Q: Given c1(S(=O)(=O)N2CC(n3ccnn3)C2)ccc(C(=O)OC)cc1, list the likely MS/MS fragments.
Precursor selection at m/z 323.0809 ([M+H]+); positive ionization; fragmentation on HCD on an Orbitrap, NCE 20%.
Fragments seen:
m/z:68.049 | intensity:0.025
m/z:69.045 | intensity:0.038
m/z:95.060 | intensity:0.061 | annotation:C5H7N2+
m/z:96.068 | intensity:0.084
m/z:135.045 | intensity:0.026 | annotation:C8H7O2+
m/z:153.055 | intensity:0.113
m/z:163.050 | intensity:0.249
m/z:183.011 | intensity:0.038 | annotation:C8H7O3S+
m/z:199.006 | intensity:1.000 | annotation:C8H7O4S+
m/z:254.048 | intensity:0.674 | annotation:C11H12NO4S+
m/z:309.065 | intensity:0.128 | annotation:C12H13N4O4S+
m/z:323.081 | intensity:0.202 | annotation:C13H15N4O4S+
